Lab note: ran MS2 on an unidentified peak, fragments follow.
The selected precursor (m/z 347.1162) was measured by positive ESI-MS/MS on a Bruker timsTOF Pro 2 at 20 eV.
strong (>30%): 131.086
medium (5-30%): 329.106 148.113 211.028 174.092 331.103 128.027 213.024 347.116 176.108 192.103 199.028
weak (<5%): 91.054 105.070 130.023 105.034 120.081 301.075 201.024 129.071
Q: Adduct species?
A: [M+H]+
Q: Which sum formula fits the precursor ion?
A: C18H20ClN2O3+
Q: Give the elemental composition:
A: C18H19ClN2O3
Q: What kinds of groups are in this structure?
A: amide; alcohol; benzene ring; aryl chloride
Q: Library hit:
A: N-(3-chlorophenyl)-N'-(4-hydroxy-2-phenylbutyl)ethanediamide
Q: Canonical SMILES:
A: N(CC(CCO)c1ccccc1)C(=O)C(=O)Nc1cccc(Cl)c1
